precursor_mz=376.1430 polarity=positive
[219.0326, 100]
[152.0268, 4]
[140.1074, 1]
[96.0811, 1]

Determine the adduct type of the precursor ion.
[M+H]+
Give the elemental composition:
C19H22ClN3O3
Name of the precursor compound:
3-{1-[1-(3-chlorophenyl)-5-methyl-1H-pyrazole-4-carbonyl]piperidin-3-yl}propanoic acid
Proposed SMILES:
c1(Cl)cccc(-n2ncc(C(=O)N3CCCC(CCC(=O)O)C3)c2C)c1
Instrument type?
Bruker timsTOF Pro 2
Which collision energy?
40 eV
CCS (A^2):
193.1
